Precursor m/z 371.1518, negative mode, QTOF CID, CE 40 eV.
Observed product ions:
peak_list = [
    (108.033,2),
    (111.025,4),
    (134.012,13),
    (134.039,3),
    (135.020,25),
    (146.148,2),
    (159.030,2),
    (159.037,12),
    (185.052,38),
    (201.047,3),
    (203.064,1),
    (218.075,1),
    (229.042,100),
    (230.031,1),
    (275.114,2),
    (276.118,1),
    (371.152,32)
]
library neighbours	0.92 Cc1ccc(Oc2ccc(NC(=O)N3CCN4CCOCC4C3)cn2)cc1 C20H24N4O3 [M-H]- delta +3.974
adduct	[M-H]-
formula	C19H21FN4O3
fragments	229.042 C12H6FN2O2-; 185.052 C11H6FN2-; 135.020 C6H3N2O2-
smiles	O=C(Nc1ccc(Oc2cccc(F)c2)nc1)N1CCN2CCOCC2C1
name	N-[6-(3-fluorophenoxy)pyridin-3-yl]-octahydropyrazino[2,1-c][1,4]oxazine-8-carboxamide
